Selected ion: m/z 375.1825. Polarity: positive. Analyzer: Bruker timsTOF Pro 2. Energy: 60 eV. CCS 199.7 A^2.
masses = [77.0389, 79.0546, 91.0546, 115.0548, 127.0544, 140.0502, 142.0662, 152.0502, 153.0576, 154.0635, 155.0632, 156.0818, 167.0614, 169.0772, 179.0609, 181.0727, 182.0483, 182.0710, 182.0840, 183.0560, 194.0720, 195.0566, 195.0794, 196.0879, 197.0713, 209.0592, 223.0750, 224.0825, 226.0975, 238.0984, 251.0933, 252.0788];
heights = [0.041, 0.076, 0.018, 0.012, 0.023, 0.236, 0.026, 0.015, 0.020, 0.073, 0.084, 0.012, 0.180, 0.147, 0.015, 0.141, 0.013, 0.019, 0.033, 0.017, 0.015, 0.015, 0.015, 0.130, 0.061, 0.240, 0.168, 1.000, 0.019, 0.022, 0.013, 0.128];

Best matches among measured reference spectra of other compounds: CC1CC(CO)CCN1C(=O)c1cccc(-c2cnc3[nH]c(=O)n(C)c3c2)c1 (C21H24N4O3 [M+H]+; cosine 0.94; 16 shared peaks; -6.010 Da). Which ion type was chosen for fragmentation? [M+H]+. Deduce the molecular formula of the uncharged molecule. C22H22N4O2. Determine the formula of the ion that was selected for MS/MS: C22H23N4O2+. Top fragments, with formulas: 224.0825 C13H10N3O+; 196.0879 C12H10N3+; 140.0502 C10H6N+; 79.0546 C6H7+; 77.0389 C6H5+. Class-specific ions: 77.0389 = phenyl. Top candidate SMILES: Cn1c(=O)[nH]c2ncc(-c3cccc(C(=O)N4CC5C6CCC(C6)C54)c3)cc21. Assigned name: 6-(3-{3-azatricyclo[4.2.1.0,2,5]nonane-3-carbonyl}phenyl)-1-methyl-1H,2H,3H-imidazo[4,5-b]pyridin-2-one.
